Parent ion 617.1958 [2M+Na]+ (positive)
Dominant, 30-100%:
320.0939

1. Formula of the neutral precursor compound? C14H19NO4S
2. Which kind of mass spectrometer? Bruker timsTOF Pro 2
3. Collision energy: 20/40/60 eV combined
4. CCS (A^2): 251.7
